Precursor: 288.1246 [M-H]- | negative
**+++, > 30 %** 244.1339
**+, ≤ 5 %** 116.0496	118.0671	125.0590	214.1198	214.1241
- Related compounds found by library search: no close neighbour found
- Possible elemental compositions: C11H22F3NO2S (-1.6 ppm), C16H19NO4 (+1.6 ppm), C13H20FNO5 (-2.3 ppm), C17H15N5 (-3.0 ppm), C6H18ClF2N9 (-8.0 ppm); 21 CHNOPSFCl formulas within 10 ppm
- Based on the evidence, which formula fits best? C16H19NO4
- Exercise: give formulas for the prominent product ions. 244.1339 C15H18NO2-, 214.1241 C14H16NO-, 125.0590 C7H9O2-, 118.0671 C8H8N-, 116.0496 C8H6N-
- Enter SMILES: C(=O)(CCC1CCCO1)N1CC(C(=O)O)c2ccccc21
- Which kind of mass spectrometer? Bruker timsTOF Pro 2
- Which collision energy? 20/40/60 eV combined
